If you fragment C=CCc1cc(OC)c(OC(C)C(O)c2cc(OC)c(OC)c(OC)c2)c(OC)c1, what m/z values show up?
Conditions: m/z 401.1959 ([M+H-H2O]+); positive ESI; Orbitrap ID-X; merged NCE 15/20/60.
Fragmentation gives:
[79.054, 4], [91.054, 3] C7H7+, [103.054, 5] C8H7+, [105.070, 10] C8H9+, [118.041, 13] C8H6O+, [121.065, 2] C8H9O+, [124.052, 3] C7H8O2+, [133.065, 12] C9H9O+, [135.044, 2] C8H7O2+, [150.067, 5] C9H10O2+,
[165.091, 5] C10H13O2+, [193.086, 100] C11H13O3+, [208.110, 11] C12H16O3+, [223.097, 7] C12H15O4+
